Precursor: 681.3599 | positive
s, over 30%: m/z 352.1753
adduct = [2M+Na]+
formula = C17H23N5O2
rdbe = 9
instrument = Bruker timsTOF Pro 2
collision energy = stepped 20/40/60 eV
ccs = 260.4
